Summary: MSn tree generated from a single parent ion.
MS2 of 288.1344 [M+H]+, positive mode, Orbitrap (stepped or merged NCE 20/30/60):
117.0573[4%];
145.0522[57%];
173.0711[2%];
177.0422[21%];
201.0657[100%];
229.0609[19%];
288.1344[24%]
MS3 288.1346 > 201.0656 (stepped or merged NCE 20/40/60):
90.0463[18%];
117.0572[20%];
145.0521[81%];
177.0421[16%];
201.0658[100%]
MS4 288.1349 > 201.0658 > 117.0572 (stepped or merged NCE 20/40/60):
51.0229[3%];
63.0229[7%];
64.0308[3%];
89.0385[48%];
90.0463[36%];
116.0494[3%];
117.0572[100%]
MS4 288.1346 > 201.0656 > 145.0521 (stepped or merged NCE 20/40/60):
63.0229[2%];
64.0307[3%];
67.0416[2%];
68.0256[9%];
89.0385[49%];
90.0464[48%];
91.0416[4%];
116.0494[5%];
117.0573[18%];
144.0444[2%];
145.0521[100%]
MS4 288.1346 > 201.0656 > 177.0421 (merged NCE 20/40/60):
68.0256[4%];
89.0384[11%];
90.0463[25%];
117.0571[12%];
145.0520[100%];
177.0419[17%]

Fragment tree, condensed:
C15H18N3O3+ -(C4H9NO)-> C11H9N2O2+ -(C3H2NO2)-> C8H7N+
C15H18N3O3+ -(C4H9NO)-> C11H9N2O2+ -(C2H2NO)-> C9H7NO+
Question: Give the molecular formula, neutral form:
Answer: C15H17N3O3
Question: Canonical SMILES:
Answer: CC(C)NC(=O)CNC(=O)c1ccnc(-c2ccco2)c1
